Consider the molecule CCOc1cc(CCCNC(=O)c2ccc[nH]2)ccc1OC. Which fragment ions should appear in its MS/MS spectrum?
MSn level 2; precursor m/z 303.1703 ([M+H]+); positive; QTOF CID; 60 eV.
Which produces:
strong (>30%): 94.0292 105.0706 122.0366 137.0603
medium (5-30%): 77.0391 79.0550 94.0416 103.0547 133.0653 165.0917
weak (<5%): 107.0494 109.0651
CCS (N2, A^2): 165.5
